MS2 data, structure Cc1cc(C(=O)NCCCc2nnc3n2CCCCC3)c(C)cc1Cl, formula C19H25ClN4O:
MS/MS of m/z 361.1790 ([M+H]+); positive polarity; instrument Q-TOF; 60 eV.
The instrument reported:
178.1347; 205 C10H16N3+
167.0267; 630 C9H8ClO+
139.0320; 999 C8H8Cl+
122.0721; 270 C6H8N3+
103.0551; 779 C8H7+
77.0390; 220 C6H5+
CCS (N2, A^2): 194.9
